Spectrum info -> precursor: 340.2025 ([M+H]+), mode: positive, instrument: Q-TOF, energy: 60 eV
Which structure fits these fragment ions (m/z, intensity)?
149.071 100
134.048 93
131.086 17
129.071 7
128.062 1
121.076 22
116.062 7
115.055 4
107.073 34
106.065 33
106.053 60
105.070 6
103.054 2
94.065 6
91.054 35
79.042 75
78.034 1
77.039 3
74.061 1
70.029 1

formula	C20H25N3O2
name	2-(2-phenylethyl)-N-[1-(pyridin-4-yl)ethyl]morpholine-4-carboxamide
smiles	CC(NC(=O)N1CCOC(CCc2ccccc2)C1)c1ccncc1
